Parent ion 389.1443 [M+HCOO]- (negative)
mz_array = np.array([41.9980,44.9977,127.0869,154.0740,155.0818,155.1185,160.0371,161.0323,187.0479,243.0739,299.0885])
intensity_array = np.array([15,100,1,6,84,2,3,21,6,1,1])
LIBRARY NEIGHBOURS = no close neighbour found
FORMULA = C15H19F3N4O2
DIAGNOSTIC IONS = 41.9980 = cyanate
SMILES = CC(C)CNC(=O)N1CCN(c2ccnc(C(F)(F)F)c2)C(=O)C1
NAME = N-(2-Methylpropyl)-3-oxo-4-[2-(trifluoromethyl)pyridin-4-yl]piperazine-1-carboxamide
INSTRUMENT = Orbitrap ID-X
COLLISION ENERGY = NCE 60
